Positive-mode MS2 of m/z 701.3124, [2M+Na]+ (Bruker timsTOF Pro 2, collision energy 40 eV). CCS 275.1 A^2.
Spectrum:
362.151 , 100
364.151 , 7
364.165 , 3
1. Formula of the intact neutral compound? C16H25N3O3S
2. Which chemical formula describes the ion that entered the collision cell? C32H50N6NaO6S2+
